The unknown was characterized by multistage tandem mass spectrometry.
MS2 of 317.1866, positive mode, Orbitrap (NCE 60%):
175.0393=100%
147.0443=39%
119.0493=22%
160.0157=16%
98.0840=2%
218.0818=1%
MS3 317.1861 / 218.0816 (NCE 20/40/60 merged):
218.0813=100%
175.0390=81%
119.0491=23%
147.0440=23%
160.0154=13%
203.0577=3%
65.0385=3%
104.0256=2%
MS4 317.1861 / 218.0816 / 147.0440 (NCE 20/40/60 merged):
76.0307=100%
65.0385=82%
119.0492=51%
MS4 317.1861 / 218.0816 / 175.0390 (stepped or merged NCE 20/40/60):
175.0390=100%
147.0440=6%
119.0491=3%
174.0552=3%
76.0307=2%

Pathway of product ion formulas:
C18H25N2O3+, minus C6H13N gives C12H12NO3+, minus C3H5NO gives C9H7O2+
C18H25N2O3+, minus C6H13N gives C12H12NO3+, minus C2H5N gives C10H7O3+
ADDUCT: [M+H]+
FORMULA: C18H24N2O3
SMILES: COc1ccc2occ(C(=O)N3CCN(C)CC3C(C)C)c2c1
